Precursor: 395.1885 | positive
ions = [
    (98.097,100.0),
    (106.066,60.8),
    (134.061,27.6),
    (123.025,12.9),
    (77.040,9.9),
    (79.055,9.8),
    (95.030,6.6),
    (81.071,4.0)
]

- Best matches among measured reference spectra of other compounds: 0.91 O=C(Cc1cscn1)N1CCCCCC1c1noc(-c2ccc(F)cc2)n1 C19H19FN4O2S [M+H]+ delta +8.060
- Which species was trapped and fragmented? [M+H]+
- How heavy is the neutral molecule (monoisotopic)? 394.1805
- Neutral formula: C22H23FN4O2
- Key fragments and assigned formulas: 106.066 C7H8N+; 98.097 C6H12N+; 95.030 C6H4F+
- Which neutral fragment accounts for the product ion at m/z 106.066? C15H16FN3O2
- Groups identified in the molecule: amide, benzene ring, pyridine, aryl fluoride
- SMILES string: C(C(=O)N1CCCCCC1c1noc(-c2ccc(F)cc2)n1)c1cnccc1C
- Instrument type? Bruker timsTOF Pro 2
- Which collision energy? 60 eV
- CCS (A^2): 202.1
